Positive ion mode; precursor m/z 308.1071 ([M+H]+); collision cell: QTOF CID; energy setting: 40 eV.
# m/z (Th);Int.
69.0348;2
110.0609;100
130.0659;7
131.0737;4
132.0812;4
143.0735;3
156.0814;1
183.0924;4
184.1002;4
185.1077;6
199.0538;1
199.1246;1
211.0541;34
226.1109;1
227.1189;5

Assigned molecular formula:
C14H17N3O3S
What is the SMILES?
Cc1nc(CN2CCc3ccc(S(N)(=O)=O)cc32)oc1C
